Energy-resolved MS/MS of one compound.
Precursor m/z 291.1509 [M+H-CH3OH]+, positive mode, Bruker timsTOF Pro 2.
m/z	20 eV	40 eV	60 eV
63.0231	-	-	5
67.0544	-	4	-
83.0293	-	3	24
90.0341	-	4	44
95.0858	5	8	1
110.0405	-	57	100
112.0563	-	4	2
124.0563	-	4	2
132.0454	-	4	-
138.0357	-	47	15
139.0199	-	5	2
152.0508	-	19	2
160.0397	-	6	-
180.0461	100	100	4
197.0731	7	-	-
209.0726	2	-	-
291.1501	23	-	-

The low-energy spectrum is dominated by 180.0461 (C9H7FNO2+), the high-energy spectrum by 110.0405 (C6H5FN+).
Question: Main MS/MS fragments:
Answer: 180.0461 C9H7FNO2+; 152.0508 C8H7FNO+; 138.0357 C7H5FNO+; 110.0405 C6H5FN+; 90.0341 C6H4N+
Question: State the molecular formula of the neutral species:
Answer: C17H23FN2O3
Question: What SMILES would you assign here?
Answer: COC1(C)CC(NC(=O)c2ccc(F)c(NC(C)=O)c2)C1(C)C
